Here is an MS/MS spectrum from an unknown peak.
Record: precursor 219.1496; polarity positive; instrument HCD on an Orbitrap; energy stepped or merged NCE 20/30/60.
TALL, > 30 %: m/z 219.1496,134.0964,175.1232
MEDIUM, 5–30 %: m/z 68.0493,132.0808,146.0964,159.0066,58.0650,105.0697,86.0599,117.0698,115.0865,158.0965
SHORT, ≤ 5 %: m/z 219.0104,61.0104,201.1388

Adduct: [M+H]+
Formula: C13H18N2O
Smiles: OC1CNCC1N1CCc2ccccc2C1
